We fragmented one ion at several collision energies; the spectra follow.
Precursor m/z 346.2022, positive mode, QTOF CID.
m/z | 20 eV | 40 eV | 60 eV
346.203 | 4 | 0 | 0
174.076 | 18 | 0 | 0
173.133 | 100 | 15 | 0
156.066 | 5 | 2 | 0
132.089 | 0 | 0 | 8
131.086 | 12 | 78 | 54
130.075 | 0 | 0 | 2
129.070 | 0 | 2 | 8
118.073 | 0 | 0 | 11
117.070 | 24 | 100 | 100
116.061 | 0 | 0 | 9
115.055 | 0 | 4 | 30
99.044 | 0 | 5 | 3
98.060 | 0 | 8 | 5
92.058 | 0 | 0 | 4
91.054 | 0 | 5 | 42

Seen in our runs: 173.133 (C13H17+) tops the low-energy scan, 117.070 (C9H9+) tops the high-energy scan.
In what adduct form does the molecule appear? [M+H]+
Base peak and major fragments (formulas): 174.076 C7H12NO4+, 173.133 C13H17+, 131.086 C10H11+, 117.070 C9H9+, 115.055 C9H7+, 91.054 C7H7+
What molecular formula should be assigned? C20H27NO4
Translate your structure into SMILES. CC1(C)CCc2ccccc2C(NC(=O)C2(C(=O)O)CCOCC2)C1
